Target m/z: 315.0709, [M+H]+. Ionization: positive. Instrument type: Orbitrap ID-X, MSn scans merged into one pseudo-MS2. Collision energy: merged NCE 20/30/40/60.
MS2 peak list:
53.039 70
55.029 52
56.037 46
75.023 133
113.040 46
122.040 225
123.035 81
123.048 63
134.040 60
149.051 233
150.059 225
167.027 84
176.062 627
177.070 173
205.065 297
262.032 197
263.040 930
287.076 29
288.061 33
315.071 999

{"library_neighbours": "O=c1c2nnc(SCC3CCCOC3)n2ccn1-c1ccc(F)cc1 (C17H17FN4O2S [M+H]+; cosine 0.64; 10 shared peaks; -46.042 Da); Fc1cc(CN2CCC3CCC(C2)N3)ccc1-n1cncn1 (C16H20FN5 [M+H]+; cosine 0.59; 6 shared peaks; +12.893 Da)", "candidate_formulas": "C15H11FN4OS (-0.4 ppm), C15H17ClFO2P (-0.8 ppm), C13H13F2N2O3P (+1.4 ppm), C14H18O4S2 (-3.3 ppm); 38 CHNOPSFCl formulas within 5 ppm", "formula": "C15H11FN4OS", "fragments": "263.040 C11H8FN4OS+; 262.032 C11H7FN4OS+; 75.023 C6H3+; 53.039 C4H5+", "smiles": "CC#CCSc1nnc2c(=O)n(-c3ccc(F)cc3)ccn12"}
